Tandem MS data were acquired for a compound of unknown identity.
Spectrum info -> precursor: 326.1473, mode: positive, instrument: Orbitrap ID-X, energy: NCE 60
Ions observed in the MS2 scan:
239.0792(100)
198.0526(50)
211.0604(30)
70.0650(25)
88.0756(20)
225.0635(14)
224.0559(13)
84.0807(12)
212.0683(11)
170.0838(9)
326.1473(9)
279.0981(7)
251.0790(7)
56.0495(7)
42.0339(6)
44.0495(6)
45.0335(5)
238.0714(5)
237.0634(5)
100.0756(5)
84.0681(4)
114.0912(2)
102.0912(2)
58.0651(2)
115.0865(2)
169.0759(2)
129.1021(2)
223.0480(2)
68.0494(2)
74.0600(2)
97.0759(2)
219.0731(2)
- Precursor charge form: [M+H]+
- Single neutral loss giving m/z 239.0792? C4H9NO
- Proposed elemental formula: C16H18F3N3O
- Rings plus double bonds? 8
- Which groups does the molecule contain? alcohol; tertiary amine; aniline nitrogen; benzene ring; pyridine; piperazine; trifluoromethyl
- What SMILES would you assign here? OCCN1CCN(c2ccnc3cc(C(F)(F)F)ccc23)CC1
